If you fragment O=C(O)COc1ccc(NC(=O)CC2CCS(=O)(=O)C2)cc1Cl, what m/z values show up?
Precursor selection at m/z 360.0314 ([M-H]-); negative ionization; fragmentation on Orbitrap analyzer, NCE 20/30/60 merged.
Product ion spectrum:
medium (5-30%) at m/z 360.0307, 210.0320, 142.0058, 140.9982, 63.9620.
strong (above 30% of base peak) at m/z 302.0256, 301.0177, 167.9852.
